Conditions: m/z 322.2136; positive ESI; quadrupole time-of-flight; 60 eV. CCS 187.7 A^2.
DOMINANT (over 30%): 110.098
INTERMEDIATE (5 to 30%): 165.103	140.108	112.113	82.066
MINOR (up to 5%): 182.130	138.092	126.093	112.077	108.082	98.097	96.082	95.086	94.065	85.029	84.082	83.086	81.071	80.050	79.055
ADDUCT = [M+H]+
NEUTRAL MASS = 321.2052
FORMULA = C17H27N3O3
RDBE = 6
SMILES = C1CCC(CCc2nc(C3CN4CCCCC4CO3)no2)OC1
